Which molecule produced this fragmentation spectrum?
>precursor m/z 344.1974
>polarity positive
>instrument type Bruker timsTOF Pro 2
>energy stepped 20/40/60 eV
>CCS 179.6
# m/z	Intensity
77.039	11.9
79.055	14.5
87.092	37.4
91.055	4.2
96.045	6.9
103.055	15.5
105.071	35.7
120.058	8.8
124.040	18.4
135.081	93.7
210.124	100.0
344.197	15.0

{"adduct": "[M+H]+", "diagnostic_ions": "91.055 = benzyl/tropylium, 77.039 = phenyl", "formula": "C19H25N3O3", "rdbe": "9", "smiles": "COc1cccc(C(C)N2CCN(C(=O)Cc3cc(C)on3)CC2)c1"}
